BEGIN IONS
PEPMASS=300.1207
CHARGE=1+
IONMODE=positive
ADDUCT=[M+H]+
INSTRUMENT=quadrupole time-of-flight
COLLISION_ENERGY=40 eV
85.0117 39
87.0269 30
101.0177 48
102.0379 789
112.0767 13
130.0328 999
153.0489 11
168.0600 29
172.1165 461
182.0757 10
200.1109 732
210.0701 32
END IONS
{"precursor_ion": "C13H22N3OS2+", "fragments": "200.1109 C10H18NOS+, 172.1165 C9H18NS+, 130.0328 C5H8NOS+, 102.0379 C4H8NS+, 101.0177 C3H5N2S+", "formula": "C13H21N3OS2", "rdbe": "5", "groups": "lactam; thioether", "smiles": "Cc1nnc(SC2CCCN(CC(C)(C)C)C2=O)s1"}
